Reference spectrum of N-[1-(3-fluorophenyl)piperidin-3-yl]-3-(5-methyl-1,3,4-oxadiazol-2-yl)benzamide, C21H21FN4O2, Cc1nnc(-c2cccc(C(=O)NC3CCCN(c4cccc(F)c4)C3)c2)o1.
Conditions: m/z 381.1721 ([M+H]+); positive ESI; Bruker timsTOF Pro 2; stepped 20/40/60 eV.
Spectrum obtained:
90.035|0.06 118.030|0.06 122.041|0.12(C7H5FN+) 136.057|0.06(C8H7FN+) 148.057|0.05(C9H7FN+) 150.072|0.14(C9H9FN+) 159.056|0.06 176.088|0.11(C11H11FN+) 178.104|0.85(C11H13FN+) 187.052|0.22(C10H7N2O2+) 270.125|0.16(C15H16N3O2+) 381.174|1.00(C21H22FN4O2+)
